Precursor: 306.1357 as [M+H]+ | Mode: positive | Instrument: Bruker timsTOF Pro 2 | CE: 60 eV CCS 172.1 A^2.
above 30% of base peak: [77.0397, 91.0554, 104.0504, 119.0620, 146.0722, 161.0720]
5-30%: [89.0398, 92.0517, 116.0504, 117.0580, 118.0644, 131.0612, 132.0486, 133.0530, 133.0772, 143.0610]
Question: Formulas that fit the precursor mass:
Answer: C17H15N5O (+2.5 ppm), C15H20N3O2P (-2.9 ppm), C7H21F2N7S2 (+5.3 ppm), C14H25ClNO2P (-8.9 ppm); 29 CHNOPSFCl formulas within 10 ppm
Question: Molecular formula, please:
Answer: C17H15N5O
Question: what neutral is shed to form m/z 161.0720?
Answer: C8H7N3
Question: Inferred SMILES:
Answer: N(Cc1ncnn1-c1ccccc1)c1ccc2c(c1)C(=O)NC2
